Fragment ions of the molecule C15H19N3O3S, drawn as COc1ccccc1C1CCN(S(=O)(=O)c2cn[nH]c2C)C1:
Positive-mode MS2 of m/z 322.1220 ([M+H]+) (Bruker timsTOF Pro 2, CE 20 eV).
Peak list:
- High [over 30%]: 322.1222 [C15H20N3O3S+]	214.0650 [C8H12N3O2S+]	174.0338	161.0967 [C11H13O+]	145.0072 [C4H5N2O2S+]
- Mid [5 to 30%]: 70.0652 [C4H8N+]
- Low [up to 5%]: 216.0601 [C11H10N3S+]	178.1228 [C11H16NO+]	176.1069 [C11H14NO+]	146.0732 [C5H12N3S+]	121.0652 [C8H9O+]	119.0499 [C8H7O+]	91.0544 [C7H7+]
CCS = 168.8
